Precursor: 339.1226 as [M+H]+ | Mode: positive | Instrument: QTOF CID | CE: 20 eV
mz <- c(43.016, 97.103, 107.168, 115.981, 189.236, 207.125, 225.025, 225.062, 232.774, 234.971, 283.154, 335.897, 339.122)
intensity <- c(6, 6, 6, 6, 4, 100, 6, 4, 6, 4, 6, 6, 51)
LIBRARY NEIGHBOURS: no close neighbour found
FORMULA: C13H18N6O3S
SMILES: Cc1cc(N2CCCC(NS(=O)(=O)c3c[nH]cn3)C2=O)n(C)n1
